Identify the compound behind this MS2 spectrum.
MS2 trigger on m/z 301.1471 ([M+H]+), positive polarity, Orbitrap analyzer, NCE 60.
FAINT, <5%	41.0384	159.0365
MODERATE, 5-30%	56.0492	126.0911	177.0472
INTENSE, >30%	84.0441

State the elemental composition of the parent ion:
C13H19F2N4O2+
Formula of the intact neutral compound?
C13H18F2N4O2
What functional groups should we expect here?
amide, lactam, pyrazole
Which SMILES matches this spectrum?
N(C(=O)c1cc(C(F)F)n(C)n1)C1CC(=O)N(C(C)C)C1
